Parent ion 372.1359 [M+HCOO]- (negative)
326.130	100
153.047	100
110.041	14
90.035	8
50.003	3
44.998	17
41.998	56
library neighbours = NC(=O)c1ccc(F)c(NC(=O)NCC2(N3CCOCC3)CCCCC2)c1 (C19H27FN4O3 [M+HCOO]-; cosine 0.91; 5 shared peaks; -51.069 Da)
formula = C18H18FN3O2
fragments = 326.130 C18H17FN3O2-, 153.047 C7H6FN2O-, 110.041 C6H5FN-, 90.035 C6H4N-, 41.998 CNO-
groups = amide; urea; benzene ring; aryl fluoride
smiles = c1cccc(CC2(NC(=O)Nc3ccc(F)c(C(N)=O)c3)CC2)c1
instrument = Orbitrap ID-X, MSn scans merged into one pseudo-MS2
collision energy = stepped or merged NCE 15/20/40/60
